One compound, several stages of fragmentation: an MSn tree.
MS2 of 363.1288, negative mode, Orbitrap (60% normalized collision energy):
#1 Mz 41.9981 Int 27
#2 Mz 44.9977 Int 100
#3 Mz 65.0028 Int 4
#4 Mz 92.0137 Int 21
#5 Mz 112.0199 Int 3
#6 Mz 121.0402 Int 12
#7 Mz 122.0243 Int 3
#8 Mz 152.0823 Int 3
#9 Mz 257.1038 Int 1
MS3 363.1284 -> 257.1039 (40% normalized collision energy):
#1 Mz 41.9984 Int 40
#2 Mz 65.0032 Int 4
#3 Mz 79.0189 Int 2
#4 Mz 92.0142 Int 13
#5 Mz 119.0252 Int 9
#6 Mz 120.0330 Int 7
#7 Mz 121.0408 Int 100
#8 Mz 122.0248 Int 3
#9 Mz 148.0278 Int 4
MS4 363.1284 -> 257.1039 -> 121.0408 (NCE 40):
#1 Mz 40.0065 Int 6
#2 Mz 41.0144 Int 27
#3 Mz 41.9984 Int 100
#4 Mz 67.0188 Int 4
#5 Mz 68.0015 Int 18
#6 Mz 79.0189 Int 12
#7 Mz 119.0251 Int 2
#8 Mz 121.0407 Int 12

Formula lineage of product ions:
C14H18F3N4O4- -(CH5F3O2)-> C13H13N4O2- -(C7H8N2O)-> C6H5N2O-
- Anyone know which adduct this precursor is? [M+HCOO]-
- Composition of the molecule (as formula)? C13H17F3N4O2
- Proposed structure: CC(C(=O)N1CC(C(N)=O)C(C(F)(F)F)C1)c1cnn(C)c1
